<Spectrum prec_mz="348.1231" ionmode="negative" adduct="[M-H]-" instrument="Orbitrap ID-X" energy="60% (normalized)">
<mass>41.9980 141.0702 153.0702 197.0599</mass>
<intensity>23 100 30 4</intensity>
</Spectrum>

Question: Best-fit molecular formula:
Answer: C21H19NO4
Question: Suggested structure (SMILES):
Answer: O=C(NC(Cc1ccc2ccccc2c1)C(=O)O)OCc1ccccc1
